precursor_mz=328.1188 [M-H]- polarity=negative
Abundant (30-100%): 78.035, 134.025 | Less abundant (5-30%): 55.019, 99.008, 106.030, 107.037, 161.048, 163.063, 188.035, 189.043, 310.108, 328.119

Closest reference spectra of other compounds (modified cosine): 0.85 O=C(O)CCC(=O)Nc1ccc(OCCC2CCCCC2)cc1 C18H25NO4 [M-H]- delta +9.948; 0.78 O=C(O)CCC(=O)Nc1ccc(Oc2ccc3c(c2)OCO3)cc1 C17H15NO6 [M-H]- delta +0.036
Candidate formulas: C18H19NO5 (-0.7 ppm), C13H20ClN5O3 (+1.9 ppm), C11H16F5N5O (-4.3 ppm); 25 CHNOPSFCl formulas within 5 ppm
So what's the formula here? C18H19NO5
Key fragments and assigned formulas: 310.108 C18H16NO4-, 134.025 C7H4NO2-, 78.035 C5H4N-
Anyone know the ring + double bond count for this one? 10
What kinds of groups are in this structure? carboxylic acid, amide, benzene ring
Compound: 4-oxo-4-[4-(2-phenoxyethoxy)anilino]butanoic acid
In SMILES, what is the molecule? O=C(O)CCC(=O)Nc1ccc(OCCOc2ccccc2)cc1
MS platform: Orbitrap ID-X, MSn scans merged into one pseudo-MS2
Energy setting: stepped or merged NCE 20/30/40/60
